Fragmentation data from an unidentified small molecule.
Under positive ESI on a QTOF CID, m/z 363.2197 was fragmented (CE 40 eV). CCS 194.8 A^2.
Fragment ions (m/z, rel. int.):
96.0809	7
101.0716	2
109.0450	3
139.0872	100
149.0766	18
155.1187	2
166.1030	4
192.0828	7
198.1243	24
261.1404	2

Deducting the [M+H]+ adduct from the precursor gives 363.2197 - 1.0073 = 362.2124 Da.
Filtering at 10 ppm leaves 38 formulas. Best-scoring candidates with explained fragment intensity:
C19H27FN4O2 +1.7 ppm, 100%
C11H26N10O4 -3.9 ppm, 97%
C12H24F2N10O +6.0 ppm, 96%
The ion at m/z 109.0450 discriminates the candidates: C19H27FN4O2 gives C7H6F+, while C11H26N10O4 offers no subformula.
Consensus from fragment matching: C19H27FN4O2 (+1.7 ppm error, RDBE 8).
Top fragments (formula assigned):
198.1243 C9H16N3O2+, loss of C10H12FN
192.0828 C11H11FNO+, loss of C8H17N3O
166.1030 C10H13FN+, loss of C9H15N3O2
149.0766 C10H10F+, loss of C9H18N4O2
96.0809 C6H10N+, loss of C13H18FN3O2
Substructure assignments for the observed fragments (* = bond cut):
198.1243 *C(=O)NC1CCN(CC(=O)NC)CC1
192.0828 *C(=O)N1CCC(c2ccc(F)cc2)C1
166.1030 *N1CCC(c2ccc(F)cc2)C1
149.0766 *CCC(C*)c1ccc(F)cc1
Conclusion: 3-(4-fluorophenyl)-N-{1-[(methylcarbamoyl)methyl]piperidin-4-yl}pyrrolidine-1-carboxamide, C19H27FN4O2, C1CC(NC(=O)N2CCC(c3ccc(F)cc3)C2)CCN1CC(=O)NC.
